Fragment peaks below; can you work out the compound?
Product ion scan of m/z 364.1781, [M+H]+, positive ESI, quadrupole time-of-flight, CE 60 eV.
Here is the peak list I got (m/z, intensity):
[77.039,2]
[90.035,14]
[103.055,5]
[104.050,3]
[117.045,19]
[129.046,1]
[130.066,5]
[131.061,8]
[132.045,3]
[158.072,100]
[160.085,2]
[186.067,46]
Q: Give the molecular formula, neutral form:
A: C20H21N5O2
Q: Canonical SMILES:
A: Cc1nnc(-c2ccc(C(=O)Nc3ccc(CC(=O)N(C)C)cc3)cc2)[nH]1
